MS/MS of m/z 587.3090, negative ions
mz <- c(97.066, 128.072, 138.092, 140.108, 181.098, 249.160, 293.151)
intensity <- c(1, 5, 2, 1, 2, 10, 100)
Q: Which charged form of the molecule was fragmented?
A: [2M-H]-
Q: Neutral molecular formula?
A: C15H22N2O4
Q: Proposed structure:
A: Cc1noc(C)c1CC(C)C(=O)NC(C)(C(=O)O)C1CC1
Q: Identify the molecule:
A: 2-cyclopropyl-2-{2-[(3,5-dimethyl-1,2-oxazol-4-yl)methyl]propanamido}propanoic acid
Q: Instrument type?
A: Bruker timsTOF Pro 2
Q: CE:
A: stepped 20/40/60 eV
Q: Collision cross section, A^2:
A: 237.8
